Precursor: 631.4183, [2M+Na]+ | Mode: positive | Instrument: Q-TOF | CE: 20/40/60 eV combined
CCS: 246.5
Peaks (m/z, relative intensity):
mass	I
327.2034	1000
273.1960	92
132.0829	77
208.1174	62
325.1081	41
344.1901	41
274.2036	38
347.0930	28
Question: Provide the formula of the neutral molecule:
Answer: C18H28N2O2
Question: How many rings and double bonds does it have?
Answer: 6
Question: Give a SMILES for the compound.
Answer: COC(C)c1cccc(NCC(=O)NC2CCCCC2C)c1
